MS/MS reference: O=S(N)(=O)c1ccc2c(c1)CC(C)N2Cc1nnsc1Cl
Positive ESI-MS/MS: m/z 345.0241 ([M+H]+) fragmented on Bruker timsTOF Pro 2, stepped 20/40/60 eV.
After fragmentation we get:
[68.980, 154]
[78.941, 187]
[104.957, 999]
[116.050, 84]
[117.058, 973]
[130.066, 108] "C9H8N+"
[132.081, 458] "C9H10N+"
[147.092, 120]
[148.076, 392]
[180.048, 135] "C9H10NOS+"
[186.038, 100]
[196.043, 496] "C9H10NO2S+"
[197.039, 414]
[201.061, 81]
[202.069, 212]
[212.062, 645] "C9H12N2O2S+"
[213.069, 437] "C9H13N2O2S+"
[225.070, 258] "C10H13N2O2S+"
[237.038, 396]
[345.025, 155] "C12H14ClN4O2S2+"
